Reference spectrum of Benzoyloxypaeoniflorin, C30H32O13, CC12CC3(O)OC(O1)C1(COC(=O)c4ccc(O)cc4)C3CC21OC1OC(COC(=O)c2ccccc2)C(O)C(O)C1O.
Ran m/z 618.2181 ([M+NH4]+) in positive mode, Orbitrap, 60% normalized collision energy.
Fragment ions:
strong (>30%): 105.034 [C7H5O+]
medium (5-30%): 69.034 [C4H5O+] 79.054 [C6H7+] 81.034 [C5H5O+] 81.070 85.029 [C4H5O2+] 95.049 [C6H7O+] 95.086 97.029 [C5H5O2+] 105.070 [C8H9+] 109.029 [C6H5O2+] 109.065 [C7H9O+] 123.044 [C7H7O2+] 123.081 [C8H11O+] 133.065 [C9H9O+] 151.076 [C9H11O2+]
